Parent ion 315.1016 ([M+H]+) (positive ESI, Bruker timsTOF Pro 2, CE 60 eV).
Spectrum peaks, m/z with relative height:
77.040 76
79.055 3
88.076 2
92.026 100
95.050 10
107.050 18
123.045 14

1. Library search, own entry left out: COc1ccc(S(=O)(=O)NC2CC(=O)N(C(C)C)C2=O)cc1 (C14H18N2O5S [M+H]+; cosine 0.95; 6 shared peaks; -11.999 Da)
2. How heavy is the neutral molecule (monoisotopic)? 314.0936
3. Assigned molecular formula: C13H18N2O5S
4. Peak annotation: 107.050 C7H7O+; 95.050 C6H7O+; 92.026 C6H4O+; 79.055 C6H7+; 77.040 C6H5+
5. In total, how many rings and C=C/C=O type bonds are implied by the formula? 6
6. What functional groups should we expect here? lactam, methoxy, sulfonamide, benzene ring
7. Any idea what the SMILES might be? COCCN1CN(S(=O)(=O)c2ccc(OC)cc2)CC1=O
